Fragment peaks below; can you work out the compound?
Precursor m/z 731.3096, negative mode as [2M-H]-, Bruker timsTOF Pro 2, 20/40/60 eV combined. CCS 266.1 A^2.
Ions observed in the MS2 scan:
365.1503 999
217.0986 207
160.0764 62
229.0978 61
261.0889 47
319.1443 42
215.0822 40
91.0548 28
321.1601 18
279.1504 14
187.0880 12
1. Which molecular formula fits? C21H22N2O4
2. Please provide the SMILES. N1(C(C)=O)CCc2cc(C(=O)N(CCc3ccccc3)CC(=O)O)ccc21
